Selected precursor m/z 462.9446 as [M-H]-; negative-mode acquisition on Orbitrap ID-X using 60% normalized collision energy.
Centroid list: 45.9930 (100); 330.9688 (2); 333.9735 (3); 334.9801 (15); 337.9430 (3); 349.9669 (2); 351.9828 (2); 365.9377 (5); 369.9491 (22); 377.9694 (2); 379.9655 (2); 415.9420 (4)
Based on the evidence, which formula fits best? C13H4Cl2F6N4O4. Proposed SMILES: O=[N+]([O-])c1cc(C(F)(F)F)c(Cl)c([N+](=O)[O-])c1Nc1ncc(C(F)(F)F)cc1Cl. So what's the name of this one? Fluazinam.
